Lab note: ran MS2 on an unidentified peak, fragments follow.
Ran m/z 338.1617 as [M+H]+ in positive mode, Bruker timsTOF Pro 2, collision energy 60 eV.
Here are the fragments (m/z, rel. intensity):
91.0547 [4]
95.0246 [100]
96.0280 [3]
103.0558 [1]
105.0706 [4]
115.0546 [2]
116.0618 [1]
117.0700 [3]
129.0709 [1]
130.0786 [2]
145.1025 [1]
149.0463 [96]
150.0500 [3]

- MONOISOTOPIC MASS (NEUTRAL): 337.1539
- Precursor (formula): C18H20N5O2+
- Note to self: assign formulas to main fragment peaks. 149.0463 C6H5N4O+; 117.0700 C9H9+; 91.0547 C7H7+
- m/z 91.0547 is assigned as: C7H7+
- What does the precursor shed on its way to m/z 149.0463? C12H15NO
- Key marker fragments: 91.0547 = benzyl/tropylium
- State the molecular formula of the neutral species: C18H19N5O2
- What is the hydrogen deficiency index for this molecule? 12
- What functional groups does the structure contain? amide; benzene ring; pyrazole
- Inferred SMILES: CC1(C)CN(C(=O)Cn2ncn3nccc3c2=O)C1c1ccccc1
- Name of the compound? 5-[2-(3,3-dimethyl-2-phenylazetidin-1-yl)-2-oxoethyl]-4H,5H-pyrazolo[1,5-d][1,2,4]triazin-4-one
